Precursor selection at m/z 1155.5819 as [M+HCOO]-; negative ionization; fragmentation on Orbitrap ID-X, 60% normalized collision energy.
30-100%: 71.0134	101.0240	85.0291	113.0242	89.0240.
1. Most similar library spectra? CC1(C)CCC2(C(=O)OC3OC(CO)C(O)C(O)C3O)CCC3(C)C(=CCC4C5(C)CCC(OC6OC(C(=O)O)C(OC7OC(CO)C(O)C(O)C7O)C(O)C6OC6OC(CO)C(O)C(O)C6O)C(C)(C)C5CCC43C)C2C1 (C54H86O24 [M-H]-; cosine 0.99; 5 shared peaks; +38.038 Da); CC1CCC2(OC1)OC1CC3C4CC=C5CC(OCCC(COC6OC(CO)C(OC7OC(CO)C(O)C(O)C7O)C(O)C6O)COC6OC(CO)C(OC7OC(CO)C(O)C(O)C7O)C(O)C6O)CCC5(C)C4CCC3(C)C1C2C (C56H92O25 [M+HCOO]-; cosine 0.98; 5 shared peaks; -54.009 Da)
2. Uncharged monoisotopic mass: 1110.5822
3. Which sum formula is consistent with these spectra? C53H90O24
4. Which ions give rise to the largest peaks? 101.0240 C4H5O3-; 85.0291 C4H5O2-; 71.0134 C3H3O2-
5. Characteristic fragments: 113.0242 = hexuronic-acid or hexose ring fragment
6. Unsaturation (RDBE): 9
7. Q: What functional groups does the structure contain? alcohol; glycoside; steroid-type tetracycle
8. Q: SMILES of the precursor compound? CC(CCC(OC1OCC(O)C(O)C1O)C(C)(C)OC1OC(CO)C(O)C(O)C1O)C1CCC2(C)C3C(O)CC4C(C)(C)C(OC5OC(CO)C(OC6OC(CO)C(O)C(O)C6O)C(O)C5O)CC(O)C45CC35CCC12C
